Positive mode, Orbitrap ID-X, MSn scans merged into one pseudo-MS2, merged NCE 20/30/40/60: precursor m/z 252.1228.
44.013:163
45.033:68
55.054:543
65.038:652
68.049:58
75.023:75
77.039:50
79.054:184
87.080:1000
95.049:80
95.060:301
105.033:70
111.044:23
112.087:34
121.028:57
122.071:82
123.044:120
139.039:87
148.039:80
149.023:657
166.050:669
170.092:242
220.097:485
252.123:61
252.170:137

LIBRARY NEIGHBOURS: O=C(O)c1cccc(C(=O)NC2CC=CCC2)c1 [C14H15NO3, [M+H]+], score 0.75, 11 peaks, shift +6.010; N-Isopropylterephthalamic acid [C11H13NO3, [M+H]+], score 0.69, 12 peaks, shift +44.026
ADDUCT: [M+H]+
FORMULA: C13H17NO4
DIAGNOSTIC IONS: 105.033 = benzoyl
SMILES: COCC(C)(C)NC(=O)c1ccc(C(=O)O)cc1
